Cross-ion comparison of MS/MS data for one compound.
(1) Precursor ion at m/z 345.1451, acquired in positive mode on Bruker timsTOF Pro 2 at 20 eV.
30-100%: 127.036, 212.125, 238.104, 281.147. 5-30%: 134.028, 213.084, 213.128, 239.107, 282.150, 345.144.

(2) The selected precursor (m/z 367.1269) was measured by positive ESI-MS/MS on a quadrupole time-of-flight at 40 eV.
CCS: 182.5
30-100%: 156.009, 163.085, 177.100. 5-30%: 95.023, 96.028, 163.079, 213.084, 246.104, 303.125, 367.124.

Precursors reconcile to 344.1378 from 345.1451 as [M+H]+; 344.1377 from 367.1269 as [M+Na]+.
1. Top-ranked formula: C16H22F2N2O2S
2. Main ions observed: from the [M+Na]+ precursor, 303.125 C15H18F2N2NaO+; 177.100 C8H14N2NaO+; 156.009 C4H7NNaO2S+
3. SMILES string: CS(=O)CCNC(=O)N(Cc1cc(F)ccc1F)C1CCCC1
4. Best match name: 1-cyclopentyl-1-[(2,5-difluorophenyl)methyl]-3-(2-methanesulfinylethyl)urea
